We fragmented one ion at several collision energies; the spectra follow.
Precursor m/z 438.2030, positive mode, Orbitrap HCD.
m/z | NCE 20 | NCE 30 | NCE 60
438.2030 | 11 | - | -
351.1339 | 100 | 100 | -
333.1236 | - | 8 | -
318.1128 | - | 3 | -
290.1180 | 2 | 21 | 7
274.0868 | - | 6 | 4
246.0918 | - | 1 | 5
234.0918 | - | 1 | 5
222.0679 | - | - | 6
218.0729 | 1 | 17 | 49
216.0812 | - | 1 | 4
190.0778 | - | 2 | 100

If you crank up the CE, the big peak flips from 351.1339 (C20H19N2O4+) to 190.0778 (C15H10+).
Ionization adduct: [M+H]+. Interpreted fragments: 351.1339 C20H19N2O4+; 290.1180 C19H16NO2+; 218.0729 C16H10O+; 190.0778 C15H10+. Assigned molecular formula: C24H27N3O5. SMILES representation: CC(O)C(NC(=O)c1ccc(C#Cc2ccc(CN3CCOCC3)cc2)cc1)C(=O)NO.
